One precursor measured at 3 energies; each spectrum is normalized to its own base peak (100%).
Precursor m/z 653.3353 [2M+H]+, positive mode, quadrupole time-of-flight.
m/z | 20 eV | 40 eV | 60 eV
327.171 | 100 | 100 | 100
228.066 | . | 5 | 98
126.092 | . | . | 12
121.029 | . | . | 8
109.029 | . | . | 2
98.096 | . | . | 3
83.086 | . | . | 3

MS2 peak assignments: 327.171 C19H23N2O3+; 228.066 C13H10NO3+; 126.092 C7H12NO+. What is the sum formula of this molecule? C19H22N2O3. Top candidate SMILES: C1CCCCN(C(=O)c2ccc(NC(=O)c3occc3C)cc2)C1.
